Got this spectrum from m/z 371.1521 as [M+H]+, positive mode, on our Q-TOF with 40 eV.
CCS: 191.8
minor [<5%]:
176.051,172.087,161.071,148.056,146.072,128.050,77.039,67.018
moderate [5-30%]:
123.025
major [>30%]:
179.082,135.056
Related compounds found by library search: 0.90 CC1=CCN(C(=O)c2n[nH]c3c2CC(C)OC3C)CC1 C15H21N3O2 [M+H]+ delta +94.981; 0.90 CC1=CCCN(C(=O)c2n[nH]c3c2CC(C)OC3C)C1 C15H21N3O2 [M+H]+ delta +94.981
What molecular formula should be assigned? C19H19FN4O3
Peak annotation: 161.071 C9H9N2O+
Which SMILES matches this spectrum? CC1Cc2c(C(=O)NCc3cc(-c4ccccc4F)on3)n[nH]c2C(C)O1
